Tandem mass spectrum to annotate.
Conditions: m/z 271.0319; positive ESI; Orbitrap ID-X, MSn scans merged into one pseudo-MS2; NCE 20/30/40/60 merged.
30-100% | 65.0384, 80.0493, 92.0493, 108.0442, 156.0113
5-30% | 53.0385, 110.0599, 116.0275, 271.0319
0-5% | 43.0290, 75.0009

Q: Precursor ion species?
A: [M+H]+
Q: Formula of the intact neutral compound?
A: C9H10N4O2S2
Q: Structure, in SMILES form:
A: Cc1nnc(NS(=O)(=O)c2ccc(N)cc2)s1
Q: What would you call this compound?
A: sulfamethizole
